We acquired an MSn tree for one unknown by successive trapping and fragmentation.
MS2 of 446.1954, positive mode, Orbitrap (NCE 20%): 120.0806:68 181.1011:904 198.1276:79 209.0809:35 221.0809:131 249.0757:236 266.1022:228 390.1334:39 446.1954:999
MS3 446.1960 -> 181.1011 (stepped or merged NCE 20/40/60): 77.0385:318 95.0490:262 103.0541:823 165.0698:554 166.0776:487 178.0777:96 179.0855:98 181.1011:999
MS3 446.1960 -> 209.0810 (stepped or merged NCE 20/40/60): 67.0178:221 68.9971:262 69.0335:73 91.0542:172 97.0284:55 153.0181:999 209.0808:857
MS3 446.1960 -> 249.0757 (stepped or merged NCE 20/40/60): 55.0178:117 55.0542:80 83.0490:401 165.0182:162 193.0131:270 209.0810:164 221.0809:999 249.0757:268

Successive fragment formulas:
C27H28NO5+ -(C13H15NO5)-> C14H13+
C27H28NO5+ -(C16H15NO)-> C11H13O4+
C27H28NO5+ -(C14H15N)-> C13H13O5+
1. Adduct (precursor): [M+H]+
2. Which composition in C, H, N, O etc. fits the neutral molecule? C27H27NO5
3. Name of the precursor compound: N-(2,2-diphenylethyl)-2-[(5-hydroxy-2,2-dimethyl-4-oxo-3,4-dihydro-2H-chromen-7-yl)oxy]acetamide
4. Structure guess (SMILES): CC1(C)CC(=O)c2c(O)cc(OCC(=O)NCC(c3ccccc3)c3ccccc3)cc2O1
